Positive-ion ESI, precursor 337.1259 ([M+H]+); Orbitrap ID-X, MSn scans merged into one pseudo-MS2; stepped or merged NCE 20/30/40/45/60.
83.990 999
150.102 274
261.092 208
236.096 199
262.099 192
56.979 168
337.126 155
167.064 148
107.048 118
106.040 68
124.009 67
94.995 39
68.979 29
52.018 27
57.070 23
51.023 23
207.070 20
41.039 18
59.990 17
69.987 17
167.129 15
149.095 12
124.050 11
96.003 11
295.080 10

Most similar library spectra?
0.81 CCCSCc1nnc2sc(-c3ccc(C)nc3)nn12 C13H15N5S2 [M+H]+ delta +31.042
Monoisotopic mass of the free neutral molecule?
336.1191
Formula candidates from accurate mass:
C12H24Cl2F2N2O2 (+1.0 ppm), C14H20N6S2 (-1.4 ppm), C8H19F3N6O3S (-1.5 ppm), C10H20ClF3N4O3 (+3.0 ppm); 35 CHNOPSFCl formulas within 5 ppm
Formula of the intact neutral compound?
C14H20N6S2
Identify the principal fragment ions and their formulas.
262.099 C11H14N6S+, 261.092 C11H13N6S+, 56.979 C2HS+
Diagnostic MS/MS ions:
57.070 = butyl cation
Please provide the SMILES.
n1[nH]c(CC(C)C)cc1-c1nn2c(CSC(C)C)nnc2s1
